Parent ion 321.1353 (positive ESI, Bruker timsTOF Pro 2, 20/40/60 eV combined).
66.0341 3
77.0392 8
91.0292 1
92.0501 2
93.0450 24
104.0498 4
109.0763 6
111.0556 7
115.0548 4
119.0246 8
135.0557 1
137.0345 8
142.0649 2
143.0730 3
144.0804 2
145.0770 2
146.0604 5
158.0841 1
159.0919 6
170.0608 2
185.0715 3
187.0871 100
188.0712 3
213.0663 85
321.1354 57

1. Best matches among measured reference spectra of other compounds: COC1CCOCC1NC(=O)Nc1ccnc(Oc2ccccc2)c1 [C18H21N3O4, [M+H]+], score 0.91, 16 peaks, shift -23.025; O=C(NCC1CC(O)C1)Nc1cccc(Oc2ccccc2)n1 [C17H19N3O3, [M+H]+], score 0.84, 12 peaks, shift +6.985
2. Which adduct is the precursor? [M+H]+
3. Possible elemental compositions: C18H16N4O2 (+2.2 ppm), C18H24OS2 (+3.6 ppm), C17H20O6 (+6.4 ppm), C15H22F2O3S (+7.0 ppm), C10H23ClF2N4OS (+9.7 ppm); 51 CHNOPSFCl formulas within 10 ppm
4. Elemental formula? C18H16N4O2
5. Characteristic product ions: 77.0392 = phenyl
6. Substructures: urea; benzene ring; pyridine
7. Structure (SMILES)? O=C(NCc1ccncc1)Nc1ccnc(Oc2ccccc2)c1
8. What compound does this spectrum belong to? 1-(2-phenoxypyridin-4-yl)-3-[(pyridin-4-yl)methyl]urea
